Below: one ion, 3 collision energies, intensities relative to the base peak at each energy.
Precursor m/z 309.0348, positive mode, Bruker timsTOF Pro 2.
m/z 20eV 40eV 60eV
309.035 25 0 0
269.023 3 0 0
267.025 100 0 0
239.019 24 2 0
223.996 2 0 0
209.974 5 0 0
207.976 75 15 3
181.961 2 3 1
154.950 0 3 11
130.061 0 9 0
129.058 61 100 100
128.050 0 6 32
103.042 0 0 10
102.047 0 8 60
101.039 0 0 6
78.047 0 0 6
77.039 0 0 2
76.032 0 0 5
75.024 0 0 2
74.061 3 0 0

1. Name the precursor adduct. [M+H]+
2. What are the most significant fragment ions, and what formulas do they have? 267.025 C10H12BrN4+; 154.950 C6H4Br+
3. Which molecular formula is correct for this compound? C12H13BrN4O
4. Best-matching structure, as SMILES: CC(=O)N(C)Cc1cn(-c2ccc(Br)cc2)nn1
